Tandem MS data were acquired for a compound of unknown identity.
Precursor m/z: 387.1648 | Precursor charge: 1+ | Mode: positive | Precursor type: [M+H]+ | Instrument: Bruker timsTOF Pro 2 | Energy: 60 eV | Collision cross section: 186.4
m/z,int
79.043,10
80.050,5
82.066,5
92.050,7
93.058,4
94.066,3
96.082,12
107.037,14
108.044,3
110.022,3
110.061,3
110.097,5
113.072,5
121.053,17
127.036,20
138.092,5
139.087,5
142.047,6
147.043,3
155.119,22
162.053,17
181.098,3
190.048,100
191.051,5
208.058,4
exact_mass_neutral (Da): 386.1566
Calculated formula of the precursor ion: C17H22F3N4O3+
What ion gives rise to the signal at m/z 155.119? C8H15N2O+
Lost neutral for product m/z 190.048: C9H15N3O2
Neutral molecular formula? C17H21F3N4O3
Write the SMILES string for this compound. O=C1CC2(CCN(C(=O)NCc3cccc(OCC(F)(F)F)n3)CC2)CN1
